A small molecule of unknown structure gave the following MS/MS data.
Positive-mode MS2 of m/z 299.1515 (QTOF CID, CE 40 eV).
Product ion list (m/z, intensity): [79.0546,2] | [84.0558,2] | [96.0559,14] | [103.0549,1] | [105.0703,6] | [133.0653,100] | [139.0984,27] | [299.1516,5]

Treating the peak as [M+H]+ leaves a neutral of 299.1515 - 1.0073 = 298.1442 Da.
29 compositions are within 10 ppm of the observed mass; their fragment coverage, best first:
C9H18N10S +1.9 ppm, 100%
C16H18N4O2 +4.2 ppm, 100%
C11H19ClN8 +7.1 ppm, 100%
C11H16F2N8 -8.0 ppm, 100%
Candidates C16H18N4O2 and C9H18N10S explain the spectrum equally; C16H18N4O2 is correct (+4.2 ppm, RDBE 10).
Fragment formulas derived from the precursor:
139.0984 C6H11N4+, loss of C10H8O2
133.0653 C9H9O+, loss of C7H10N4O
105.0703 C8H9+, loss of C8H10N4O2
96.0559 C4H6N3+, loss of C12H13NO2
Each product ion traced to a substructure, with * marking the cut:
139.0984 *N1CCn2c(C)nnc2C1
133.0653 *Cc1ccc2c(c1)CCO2
Identified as C1CN(C(=O)Cc2ccc3c(c2)CCO3)Cc2nnc(C)n21 (molecular formula C16H18N4O2).
Caveat: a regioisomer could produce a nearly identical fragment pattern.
